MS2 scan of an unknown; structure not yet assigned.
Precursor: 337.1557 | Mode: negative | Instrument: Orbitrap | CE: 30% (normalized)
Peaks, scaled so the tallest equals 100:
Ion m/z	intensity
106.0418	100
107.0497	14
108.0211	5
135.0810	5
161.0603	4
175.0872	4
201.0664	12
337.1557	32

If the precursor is [M-H]-, then M = 337.1557 + 1.0073 = 338.1630 Da.
5 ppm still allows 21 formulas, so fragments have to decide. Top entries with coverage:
C20H22N2O3 -0.2 ppm, 100%
C15H23ClN6O +2.3 ppm, 100%
C14H23N6O2P +2.9 ppm, 100%
C17H23FN2O4 -3.6 ppm, 100%
Candidate C20H22N2O3 preferred (-0.2 ppm, RDBE 11); candidates such as C15H23ClN6O achieve the same coverage only with more heteroatom kinds.
Fragment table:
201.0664 C11H9N2O2-, loss of C9H12O
175.0872 C10H11N2O-, loss of C10H10O2
135.0810 C9H11O-, loss of C11H10N2O2
107.0497 C7H7O-, loss of C13H14N2O2
106.0418 C7H6O-, loss of C13H15N2O2
Bond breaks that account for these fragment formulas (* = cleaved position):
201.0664 *C(=O)Nc1cccc(N2CCCC2=O)c1
175.0872 *Nc1cccc(N2CCCC2=O)c1
135.0810 *Cc1ccc(OCC)cc1
Best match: CCOc1ccc(CC(=O)Nc2cccc(N3CCCC3=O)c2)cc1 [C20H22N2O3]
